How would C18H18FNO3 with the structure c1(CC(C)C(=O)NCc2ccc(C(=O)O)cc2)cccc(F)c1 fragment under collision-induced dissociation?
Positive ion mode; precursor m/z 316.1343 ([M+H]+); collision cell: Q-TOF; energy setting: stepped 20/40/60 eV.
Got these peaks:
(77.0391, 17) [C6H5+]
(107.0494, 100) [C7H7O+]
(109.0451, 50) [C7H6F+]
(134.0603, 14) [C8H8NO+]
(135.0444, 100) [C8H7O2+]
(137.0764, 34) [C9H10F+]
(152.0709, 9) [C8H10NO2+]
(316.1345, 41) [C18H19FNO3+]
